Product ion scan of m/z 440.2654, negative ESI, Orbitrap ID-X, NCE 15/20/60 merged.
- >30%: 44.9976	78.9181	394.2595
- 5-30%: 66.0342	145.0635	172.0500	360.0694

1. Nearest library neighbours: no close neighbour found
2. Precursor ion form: [M+HCOO]-
3. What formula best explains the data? C23H33N5O
4. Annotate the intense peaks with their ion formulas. 394.2595 C23H32N5O-, 145.0635 C8H7N3-, 66.0342 C4H4N-
5. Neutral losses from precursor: CH2O2 (formic acid from the adduct) to 394.2595
6. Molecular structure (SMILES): c1cc(NC(=O)C(CC(C)C)n2cccc2)cc2nc(C)n(CCCN(C)C)c12
